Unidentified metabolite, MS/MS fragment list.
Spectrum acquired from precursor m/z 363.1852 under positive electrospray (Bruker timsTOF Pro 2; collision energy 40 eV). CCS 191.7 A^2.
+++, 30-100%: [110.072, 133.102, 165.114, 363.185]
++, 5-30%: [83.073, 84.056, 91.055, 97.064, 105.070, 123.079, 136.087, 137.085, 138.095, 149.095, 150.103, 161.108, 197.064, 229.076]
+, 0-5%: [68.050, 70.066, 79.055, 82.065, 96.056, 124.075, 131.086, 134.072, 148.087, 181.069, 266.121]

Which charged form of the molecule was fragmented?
[M+H]+
Which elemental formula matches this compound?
C18H26N4O2S
Substructures:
sulfonamide; benzene ring; piperidine
Annotated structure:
CCC(C)c1ccc(S(=O)(=O)N2CCCC(c3n[nH]c(C)n3)C2)cc1
